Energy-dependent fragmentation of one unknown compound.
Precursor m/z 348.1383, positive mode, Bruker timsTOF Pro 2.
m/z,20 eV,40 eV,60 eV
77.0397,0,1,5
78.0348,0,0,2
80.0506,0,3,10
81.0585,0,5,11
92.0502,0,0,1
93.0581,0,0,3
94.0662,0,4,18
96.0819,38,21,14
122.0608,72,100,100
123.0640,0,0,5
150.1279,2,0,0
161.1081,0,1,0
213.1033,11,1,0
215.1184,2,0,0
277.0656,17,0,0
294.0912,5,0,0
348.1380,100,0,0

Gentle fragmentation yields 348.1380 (C17H22N3O3S+) as the main ion, while stronger fragmentation makes 122.0608 (C7H8NO+) the main ion.
ADDUCT: [M+H]+
FORMULA: C17H21N3O3S
SMILES: Cc1ccc(C(=O)Nc2ccc(S(=O)(=O)NCC3CC3)cc2)n1C
